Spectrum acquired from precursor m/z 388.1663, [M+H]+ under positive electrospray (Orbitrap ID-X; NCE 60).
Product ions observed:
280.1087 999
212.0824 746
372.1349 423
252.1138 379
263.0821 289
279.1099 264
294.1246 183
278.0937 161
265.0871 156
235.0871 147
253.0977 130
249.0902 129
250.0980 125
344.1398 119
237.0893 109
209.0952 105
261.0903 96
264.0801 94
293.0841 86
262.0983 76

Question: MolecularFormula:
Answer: C23H21N3O3
Question: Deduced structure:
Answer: COc1cc2ncnc(Nc3ccc(Oc4ccccc4)cc3C)c2cc1OC
Question: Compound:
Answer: APS-2-79
